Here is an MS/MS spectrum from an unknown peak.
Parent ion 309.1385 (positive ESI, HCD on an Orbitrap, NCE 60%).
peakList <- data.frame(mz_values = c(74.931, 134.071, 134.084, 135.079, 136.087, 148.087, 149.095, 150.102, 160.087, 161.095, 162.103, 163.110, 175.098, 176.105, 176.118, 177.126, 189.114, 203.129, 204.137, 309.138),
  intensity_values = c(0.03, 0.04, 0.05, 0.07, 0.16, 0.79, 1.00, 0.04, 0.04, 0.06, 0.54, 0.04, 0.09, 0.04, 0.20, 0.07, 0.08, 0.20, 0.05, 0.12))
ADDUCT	[M+H]+
FORMULA	C14H20N4O2S
SMILES	O=S(=O)(C1CC1)N1CCN(c2ncnc3c2CCC3)CC1
